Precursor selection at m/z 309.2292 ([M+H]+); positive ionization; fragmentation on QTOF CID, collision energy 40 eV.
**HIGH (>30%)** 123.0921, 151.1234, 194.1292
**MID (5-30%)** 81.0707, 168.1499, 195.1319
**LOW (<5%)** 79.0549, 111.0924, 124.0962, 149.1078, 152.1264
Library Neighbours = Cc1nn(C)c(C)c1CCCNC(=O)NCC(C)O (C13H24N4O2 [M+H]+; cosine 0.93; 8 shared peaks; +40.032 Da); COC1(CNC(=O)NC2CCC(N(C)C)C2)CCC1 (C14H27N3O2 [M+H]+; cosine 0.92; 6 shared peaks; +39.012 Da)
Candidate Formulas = C13H29FN4O3 (-1.4 ppm), C16H28N4O2 (+2.3 ppm), C14H33N2O3P (-3.1 ppm), C15H33ClN2O2 (-3.7 ppm), C11H26F2N8 (-9.5 ppm); 10 CHNOPSFCl formulas within 10 ppm
Formula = C16H28N4O2
Smiles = Cc1nn(C)c(C)c1CCCNC(=O)NCCC1(O)CCC1
